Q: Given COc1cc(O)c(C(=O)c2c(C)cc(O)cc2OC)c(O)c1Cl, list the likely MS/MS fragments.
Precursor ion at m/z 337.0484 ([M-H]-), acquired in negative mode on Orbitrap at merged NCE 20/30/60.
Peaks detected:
mz,intensity
305.021,100
198.032,34
289.997,28
170.037,11
262.003,9
198.980,8
226.027,6
337.047,5
